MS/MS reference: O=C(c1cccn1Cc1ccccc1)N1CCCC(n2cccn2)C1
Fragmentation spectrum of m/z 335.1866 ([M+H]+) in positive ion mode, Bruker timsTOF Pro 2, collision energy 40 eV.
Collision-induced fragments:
ions = {91.055: 51, 156.082: 3, 166.066: 6, 167.073: 6, 178.098: 12, 183.069: 5, 184.076: 100}
